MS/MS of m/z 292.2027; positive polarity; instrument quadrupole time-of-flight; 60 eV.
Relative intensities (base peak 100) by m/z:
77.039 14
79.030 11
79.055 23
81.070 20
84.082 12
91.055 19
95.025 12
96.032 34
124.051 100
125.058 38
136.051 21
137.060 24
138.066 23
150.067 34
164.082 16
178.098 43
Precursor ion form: [M+H]+
Molecular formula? C16H25N3O2
Top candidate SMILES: CCOc1cc(N2CCC(C3CCOCC3)CC2)ncn1
Proper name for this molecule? 4-ethoxy-6-[4-(oxan-4-yl)piperidin-1-yl]pyrimidine
